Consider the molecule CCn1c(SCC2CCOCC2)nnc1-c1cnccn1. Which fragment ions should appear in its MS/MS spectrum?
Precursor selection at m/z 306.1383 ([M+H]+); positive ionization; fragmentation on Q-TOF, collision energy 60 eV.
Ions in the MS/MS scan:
75.001 25; 79.029 26 C4H3N2+; 80.037 23 C4H4N2+; 105.033 27; 106.041 64; 121.052 38; 163.008 31 C6H3N4S+; 180.035 100 C6H6N5S+
